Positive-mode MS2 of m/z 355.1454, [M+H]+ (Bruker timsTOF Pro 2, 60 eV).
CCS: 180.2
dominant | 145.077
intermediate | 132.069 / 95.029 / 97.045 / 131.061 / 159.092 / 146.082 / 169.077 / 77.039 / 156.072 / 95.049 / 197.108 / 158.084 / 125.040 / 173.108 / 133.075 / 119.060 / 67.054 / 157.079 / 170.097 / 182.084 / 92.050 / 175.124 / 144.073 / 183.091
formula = C20H19FN2O3
name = 1'-[2-(2-fluorophenoxy)acetyl]-3',4'-dihydro-1'H-spiro[cyclopentane-1,2'-quinoxalin]-3'-one
smiles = O=C(COc1ccccc1F)N1c2ccccc2NC(=O)C12CCCC2
